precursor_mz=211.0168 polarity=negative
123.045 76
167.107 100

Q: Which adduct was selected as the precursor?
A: [M+Cl]-
Q: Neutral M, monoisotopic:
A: 176.0473
Q: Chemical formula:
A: C10H8O3
Q: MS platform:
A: Orbitrap ID-X
Q: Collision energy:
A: NCE 20
